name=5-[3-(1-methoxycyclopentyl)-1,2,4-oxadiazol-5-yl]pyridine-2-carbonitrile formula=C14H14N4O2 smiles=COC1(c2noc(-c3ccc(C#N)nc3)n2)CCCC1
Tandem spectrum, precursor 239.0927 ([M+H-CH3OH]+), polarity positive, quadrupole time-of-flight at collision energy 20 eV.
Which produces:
strong (>30%): 131.0242 239.0928
medium (5-30%): 103.0297 148.0507
CCS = 158.5
